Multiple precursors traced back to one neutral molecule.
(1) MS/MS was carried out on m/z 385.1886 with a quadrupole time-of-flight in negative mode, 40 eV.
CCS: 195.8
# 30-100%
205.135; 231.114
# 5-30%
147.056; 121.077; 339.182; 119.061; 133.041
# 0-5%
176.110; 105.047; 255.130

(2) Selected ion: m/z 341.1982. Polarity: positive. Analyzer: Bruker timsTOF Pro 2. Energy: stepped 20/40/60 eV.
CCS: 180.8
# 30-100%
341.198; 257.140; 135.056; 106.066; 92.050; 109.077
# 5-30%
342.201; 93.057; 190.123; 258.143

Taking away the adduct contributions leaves 340.1904 from 385.1886 as [M+HCOO]-; 340.1909 from 341.1982 as [M+H]+.
Neutral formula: C19H24N4O2. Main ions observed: from the [M+H]+ precursor, 257.140 C14H17N4O+; 135.056 C7H7N2O+; 109.077 C6H9N2+; 106.066 C7H8N+; 92.050 C6H6N+. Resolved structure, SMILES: CC(C)CC(=O)Nc1cccc(CNC(=O)NCc2cccnc2)c1.
